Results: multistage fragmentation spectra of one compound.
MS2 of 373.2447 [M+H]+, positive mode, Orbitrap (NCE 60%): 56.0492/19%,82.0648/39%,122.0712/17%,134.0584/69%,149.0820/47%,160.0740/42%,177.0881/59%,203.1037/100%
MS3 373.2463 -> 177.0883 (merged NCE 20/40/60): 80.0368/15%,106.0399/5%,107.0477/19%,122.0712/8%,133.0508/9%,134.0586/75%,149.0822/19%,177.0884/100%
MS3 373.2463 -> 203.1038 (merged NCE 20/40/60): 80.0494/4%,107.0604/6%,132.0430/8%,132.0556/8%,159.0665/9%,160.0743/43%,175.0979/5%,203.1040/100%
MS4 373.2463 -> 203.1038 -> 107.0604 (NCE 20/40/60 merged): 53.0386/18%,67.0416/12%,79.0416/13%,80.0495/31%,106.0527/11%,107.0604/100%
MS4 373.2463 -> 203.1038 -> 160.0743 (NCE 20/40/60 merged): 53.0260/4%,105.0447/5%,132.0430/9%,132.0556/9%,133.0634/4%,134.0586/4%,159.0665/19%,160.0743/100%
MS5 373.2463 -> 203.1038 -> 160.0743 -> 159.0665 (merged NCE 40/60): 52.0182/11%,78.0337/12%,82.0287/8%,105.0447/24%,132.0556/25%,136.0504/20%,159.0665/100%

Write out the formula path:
C18H29N8O+ -(C11H20N2O)-> C7H9N6+
C18H29N8O+ -(C9H18N2O)-> C9H11N6+ -(C3H4N4)-> C6H7N2+
C18H29N8O+ -(C9H18N2O)-> C9H11N6+ -(CH3N2)-> C8H8N4+ -(H)-> C8H7N4+
Formula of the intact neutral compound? C18H28N8O. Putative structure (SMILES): CC1CCC(NC(=O)CN2CCN(c3ncnc4c3nnn4C)CC2)CC1.
